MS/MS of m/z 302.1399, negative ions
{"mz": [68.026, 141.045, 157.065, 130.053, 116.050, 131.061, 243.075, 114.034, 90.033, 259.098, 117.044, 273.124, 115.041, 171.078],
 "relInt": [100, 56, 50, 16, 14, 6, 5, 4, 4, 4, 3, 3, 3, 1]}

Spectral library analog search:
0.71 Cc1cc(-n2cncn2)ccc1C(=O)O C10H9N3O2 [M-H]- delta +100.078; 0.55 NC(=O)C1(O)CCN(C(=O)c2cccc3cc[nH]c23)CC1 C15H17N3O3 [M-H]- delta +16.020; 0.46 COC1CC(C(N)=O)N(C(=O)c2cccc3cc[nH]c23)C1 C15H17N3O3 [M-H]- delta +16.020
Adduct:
[M-H]-
Monoisotopic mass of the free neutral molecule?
303.1484
Formula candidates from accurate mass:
C12H24F3NO2S (-2.7 ppm), C18H17N5 (-4.0 ppm), C10H18FN7O3 (+5.5 ppm), C15H26FNS2 (-6.2 ppm), C13H17N7O2 (+9.2 ppm); 23 CHNOPSFCl formulas within 10 ppm
Molecular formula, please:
C18H17N5
Which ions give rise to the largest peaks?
259.098 C16H11N4-; 157.065 C9H7N3-; 141.045 C9H5N2-; 131.061 C8H7N2-; 130.053 C8H6N2-; 116.050 C8H6N-; 114.034 C8H4N-; 68.026 C2H2N3-
What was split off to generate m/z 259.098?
C2H5N
Anyone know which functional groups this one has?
aniline nitrogen; nitrile; benzene ring
What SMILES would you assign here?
C(#N)c1cccc(NCc2ccc(-n3cncn3)c(C)c2)c1C
Instrument:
Bruker timsTOF Pro 2
Energy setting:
60 eV
Collision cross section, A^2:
178.5
